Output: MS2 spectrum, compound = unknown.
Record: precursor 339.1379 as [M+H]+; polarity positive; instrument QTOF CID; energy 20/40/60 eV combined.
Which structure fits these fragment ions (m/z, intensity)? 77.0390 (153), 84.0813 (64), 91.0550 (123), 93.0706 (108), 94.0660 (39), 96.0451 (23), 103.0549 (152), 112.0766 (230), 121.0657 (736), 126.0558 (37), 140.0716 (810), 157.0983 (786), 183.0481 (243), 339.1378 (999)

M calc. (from [M+H]+): 339.1379 - 1.0073 = 338.1306 Da
My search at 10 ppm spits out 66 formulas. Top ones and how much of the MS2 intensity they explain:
C15H20FN4O2P -0.5 ppm, 100%
C14H16F2N6O2 +1.0 ppm, 100%
C16H22N2O4S +1.8 ppm, 100%
C17H15FN6O +4.4 ppm, 100%
The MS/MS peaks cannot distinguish C16H22N2O4S from C14H16F2N6O2. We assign C16H22N2O4S (+1.8 ppm error, RDBE 7).
Peak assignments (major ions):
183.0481 C9H11O2S+, loss of C7H12N2O2
157.0983 C7H13N2O2+, loss of C9H10O2S
140.0716 C7H10NO2+, loss of C9H13NO2S
112.0766 C6H10NO+, loss of C10H13NO3S
103.0549 C8H7+, loss of C8H16N2O4S
91.0550 C7H7+, loss of C9H16N2O4S; benzyl/tropylium
77.0390 C6H5+, loss of C10H18N2O4S; phenyl
Substructure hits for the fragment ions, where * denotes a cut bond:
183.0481 *C(C)c1ccc(S(C)(=O)=O)cc1
157.0983 *NC(=O)C1CCN(C)C(=O)C1
140.0716 *C(=O)C1CCN(C)C(=O)C1
112.0766 *C1CCN(C)C(=O)C1
Thus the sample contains N-[1-(4-methanesulfonylphenyl)ethyl]-1-methyl-2-oxopiperidine-4-carboxamide (C16H22N2O4S), drawn as CC(NC(=O)C1CCN(C)C(=O)C1)c1ccc(S(C)(=O)=O)cc1.
